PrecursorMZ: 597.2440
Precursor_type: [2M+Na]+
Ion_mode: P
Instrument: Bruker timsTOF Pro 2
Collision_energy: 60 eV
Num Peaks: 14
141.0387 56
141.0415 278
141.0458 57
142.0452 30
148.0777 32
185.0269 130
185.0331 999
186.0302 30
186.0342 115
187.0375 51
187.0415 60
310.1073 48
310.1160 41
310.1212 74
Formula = C15H17N3O3
Fragments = 310.1160 C15H17N3NaO3+
Groups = carboxylic acid; amide; pyridine; imidazole
Smiles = CC(CN(C(=O)c1cn2ccccc2n1)C1CC1)C(=O)O
